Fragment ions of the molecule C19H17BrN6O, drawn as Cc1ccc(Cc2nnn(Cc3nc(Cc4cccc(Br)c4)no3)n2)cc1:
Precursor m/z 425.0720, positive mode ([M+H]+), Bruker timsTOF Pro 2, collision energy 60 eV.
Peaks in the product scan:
#Peak m/z, Relative intensity, annotation
77.039, 100, C6H5+
79.055, 100, C6H7+
89.039, 30, C7H5+
90.047, 91, C7H6+
103.055, 88, C8H7+
105.070, 999, C8H9+
132.068, 45, C8H8N2+
168.965, 291, C7H6Br+
